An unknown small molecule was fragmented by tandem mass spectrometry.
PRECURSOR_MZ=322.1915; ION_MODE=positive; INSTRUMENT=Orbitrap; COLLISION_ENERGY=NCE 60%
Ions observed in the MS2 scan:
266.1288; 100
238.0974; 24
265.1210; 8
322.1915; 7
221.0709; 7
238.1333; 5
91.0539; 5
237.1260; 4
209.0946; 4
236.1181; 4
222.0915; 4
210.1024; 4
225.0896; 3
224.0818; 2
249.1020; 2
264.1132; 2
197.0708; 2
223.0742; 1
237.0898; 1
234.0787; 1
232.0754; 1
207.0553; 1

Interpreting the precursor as [M+H]+ gives M = 322.1915 - 1.0073, i.e. 321.1842 Da.
Formula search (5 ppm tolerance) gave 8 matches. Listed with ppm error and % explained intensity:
C20H23N3O +0.3 ppm, 97%
C12H25ClFN7 -0.5 ppm, 83%
C12H24F5N3O +0.8 ppm, 84%
C10H21F2N9O +1.6 ppm, 91%
C12H27N5O3S +2.4 ppm, 32%
Most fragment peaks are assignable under C20H23N3O, so it is kept (+0.3 ppm, RDBE 11).
Fragment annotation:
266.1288 C16H16N3O+, loss of butene (C4H8)
265.1210 C16H15N3O+, loss of C4H9
238.1333 C15H16N3+, loss of C5H8O
238.0974 C14H12N3O+, loss of C6H12
221.0709 C14H9N2O+, loss of C6H15N
209.0946 C13H11N3+, loss of C7H13O
91.0539 C7H7+, loss of C13H17N3O
The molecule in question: 2-amino-4-(4-butoxyphenyl)-5,6,7,8-tetrahydro-3-quinolinecarbonitrile (C20H23N3O), SMILES O(CCCC)c1ccc(-c2c(C#N)c(N)nc3c2CCCC3)cc1.
